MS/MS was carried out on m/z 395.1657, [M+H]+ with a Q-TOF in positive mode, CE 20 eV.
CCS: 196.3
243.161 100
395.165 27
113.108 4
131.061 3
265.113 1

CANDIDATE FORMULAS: C17H29ClFN2O3P (-1.0 ppm), C20H22N6OS (+2.1 ppm), C11H28ClFN6O4S (+4.8 ppm), C10H23F4N8O2P (-8.5 ppm); 130 CHNOPSFCl formulas within 10 ppm
FORMULA: C20H22N6OS
FRAGMENTS: 243.161 C14H19N4+, 131.061 C8H7N2+, 113.108 C6H13N2+
SMILES: C1CN(C(C)c2nc(-c3cccs3)no2)CCN1Cc1ccc2cn[nH]c2c1
NAME: 6-[(4-{1-[3-(thiophen-2-yl)-1,2,4-oxadiazol-5-yl]ethyl}piperazin-1-yl)methyl]-1H-indazole
